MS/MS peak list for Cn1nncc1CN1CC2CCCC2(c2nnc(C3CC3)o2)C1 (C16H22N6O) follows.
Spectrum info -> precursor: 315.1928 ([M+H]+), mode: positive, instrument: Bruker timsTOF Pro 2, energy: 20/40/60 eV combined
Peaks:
strong (>30%): 122.097 232.145 287.187
medium (5-30%): 111.093 165.103 189.103 191.118 315.193
